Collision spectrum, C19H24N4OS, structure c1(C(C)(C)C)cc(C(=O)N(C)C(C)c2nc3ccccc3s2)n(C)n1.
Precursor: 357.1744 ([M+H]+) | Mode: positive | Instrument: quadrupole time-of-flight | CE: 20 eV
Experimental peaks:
high, over 30% at m/z 162.038 [C9H8NS+].
mid, 5 to 30% at m/z 165.103 [C9H13N2O+] / 196.145 [C10H18N3O+] / 357.175 [C19H25N4OS+].
